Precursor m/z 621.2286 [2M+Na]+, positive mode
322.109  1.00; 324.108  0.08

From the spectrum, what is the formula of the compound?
C14H21NO4S
Determine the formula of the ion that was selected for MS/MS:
C28H42N2NaO8S2+
Fragmentation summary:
322.109 C14H21NNaO4S+
Instrument:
Bruker timsTOF Pro 2
Energy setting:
20 eV
Collision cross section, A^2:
238.9
